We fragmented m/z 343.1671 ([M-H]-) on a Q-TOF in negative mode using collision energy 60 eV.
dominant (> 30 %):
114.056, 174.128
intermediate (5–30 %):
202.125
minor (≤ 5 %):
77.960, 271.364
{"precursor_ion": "C19H23N2O4-", "formula": "C19H24N2O4", "rdbe": "9", "groups": "carboxylic acid; amide; lactam; benzene ring; pyrrolidine", "smiles": "CC(C)c1ccc(N2CCC(C(=O)N3CCC(C(=O)O)C3)C2=O)cc1", "name": "1-{2-oxo-1-[4-(propan-2-yl)phenyl]pyrrolidine-3-carbonyl}pyrrolidine-3-carboxylic acid"}
